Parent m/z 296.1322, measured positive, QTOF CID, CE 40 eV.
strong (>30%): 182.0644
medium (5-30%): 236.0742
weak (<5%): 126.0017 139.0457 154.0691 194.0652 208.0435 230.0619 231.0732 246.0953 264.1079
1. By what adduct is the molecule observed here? [M+H]+
2. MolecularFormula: C15H21NO3S
3. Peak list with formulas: 264.1079 C14H18NO2S+; 236.0742 C12H14NO2S+; 182.0644 C9H12NOS+
4. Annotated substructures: ester, amide, methoxy, thiophene
5. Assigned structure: COC(=O)c1cc(C(C)(C)C)sc1NC(=O)C1CCC1
6. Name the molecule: methyl 5-tert-butyl-2-cyclobutaneamidothiophene-3-carboxylate
